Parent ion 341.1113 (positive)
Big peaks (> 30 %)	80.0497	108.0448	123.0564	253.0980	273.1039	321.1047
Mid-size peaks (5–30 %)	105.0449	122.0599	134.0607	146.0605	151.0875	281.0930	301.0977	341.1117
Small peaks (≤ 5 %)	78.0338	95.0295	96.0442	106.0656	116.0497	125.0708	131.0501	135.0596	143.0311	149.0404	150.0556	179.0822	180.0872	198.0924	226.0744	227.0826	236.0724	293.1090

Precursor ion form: [M+H]+. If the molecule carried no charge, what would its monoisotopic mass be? 340.1035. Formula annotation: C16H15F3N2O3. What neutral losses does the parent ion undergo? FH (hydrogen fluoride) to 321.1047. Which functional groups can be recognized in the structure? amide, benzene ring, pyridine, trifluoromethyl. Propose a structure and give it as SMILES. CC(Oc1ccccc1C(F)(F)F)C(=O)NCc1ccnc(O)c1. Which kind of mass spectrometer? Bruker timsTOF Pro 2. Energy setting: stepped 20/40/60 eV. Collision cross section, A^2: 172.7.
